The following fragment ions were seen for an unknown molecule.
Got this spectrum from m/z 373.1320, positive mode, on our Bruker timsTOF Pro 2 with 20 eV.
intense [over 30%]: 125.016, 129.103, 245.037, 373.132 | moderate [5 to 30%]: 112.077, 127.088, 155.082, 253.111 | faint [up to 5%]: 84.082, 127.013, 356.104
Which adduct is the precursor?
[M+H]+
Any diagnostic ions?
125.016 = chlorobenzyl
Which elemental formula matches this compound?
C20H21ClN2O3
Moieties:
amide, benzene ring, piperidine, aryl chloride
What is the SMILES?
NC(=O)C1CCN(C(=O)c2ccccc2OCc2ccccc2Cl)CC1
